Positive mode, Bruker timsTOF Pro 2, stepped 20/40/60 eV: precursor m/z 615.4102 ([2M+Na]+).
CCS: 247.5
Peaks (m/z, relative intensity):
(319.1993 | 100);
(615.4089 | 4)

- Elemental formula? C16H28N2O3
- Assigned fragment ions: 319.1993 C16H28N2NaO3+
